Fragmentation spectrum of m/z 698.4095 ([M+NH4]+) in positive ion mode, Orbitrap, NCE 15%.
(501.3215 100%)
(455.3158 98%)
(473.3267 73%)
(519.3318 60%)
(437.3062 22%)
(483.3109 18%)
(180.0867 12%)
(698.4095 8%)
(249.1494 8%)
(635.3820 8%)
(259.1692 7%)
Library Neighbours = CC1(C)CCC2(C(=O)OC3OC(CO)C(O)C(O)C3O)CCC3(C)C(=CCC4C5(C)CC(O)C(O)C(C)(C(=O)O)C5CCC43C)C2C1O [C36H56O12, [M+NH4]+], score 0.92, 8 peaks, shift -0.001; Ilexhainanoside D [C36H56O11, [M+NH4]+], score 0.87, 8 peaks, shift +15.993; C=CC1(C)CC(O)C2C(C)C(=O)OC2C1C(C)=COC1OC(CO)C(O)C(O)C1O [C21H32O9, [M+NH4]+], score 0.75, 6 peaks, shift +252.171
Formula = C36H56O12
Np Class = Terpenoids; Triterpenoids
Smiles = CC1CCC2(C(=O)OC3OC(CO)C(O)C(O)C3O)CCC3(C)C(=CCC4C5(C)CC(O)C(O)C(C)(C(=O)O)C5CCC43C)C2C1(C)O
Name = Suavissimoside R1
